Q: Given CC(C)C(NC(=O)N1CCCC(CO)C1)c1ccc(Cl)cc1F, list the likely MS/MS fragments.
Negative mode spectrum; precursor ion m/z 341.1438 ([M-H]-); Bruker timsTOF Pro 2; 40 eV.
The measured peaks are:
peak,mass/charge,Height,annotation
1,321.1347,8,C17H22ClN2O2-
2,207.0461,44,
3,206.0364,20,C11H9ClNO-
4,128.9912,100,C6H3ClF-
5,114.0909,7,C6H12NO-
6,109.0788,6,
7,109.0764,11,C6H9N2-
8,108.9848,37,C6H2Cl-
